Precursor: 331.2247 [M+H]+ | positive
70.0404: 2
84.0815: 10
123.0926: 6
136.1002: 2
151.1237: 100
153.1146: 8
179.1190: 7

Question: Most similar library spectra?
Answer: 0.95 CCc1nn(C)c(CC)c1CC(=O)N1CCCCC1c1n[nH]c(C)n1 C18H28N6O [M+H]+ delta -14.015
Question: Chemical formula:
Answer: C17H26N6O
Question: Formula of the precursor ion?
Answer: C17H27N6O+
Question: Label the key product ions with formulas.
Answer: 179.1190 C10H15N2O+, 153.1146 C7H13N4+, 151.1237 C9H15N2+, 123.0926 C7H11N2+, 84.0815 C5H10N+
Question: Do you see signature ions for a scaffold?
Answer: 84.0815 = tetrahydropyridinium (piperidine type)
Question: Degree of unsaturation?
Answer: 8
Question: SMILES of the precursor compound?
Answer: CCc1nn(C)c(CC)c1CC(=O)N1CCCCC1c1nc[nH]n1
Question: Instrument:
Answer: Bruker timsTOF Pro 2
Question: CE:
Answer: 40 eV
Question: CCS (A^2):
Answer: 183.1
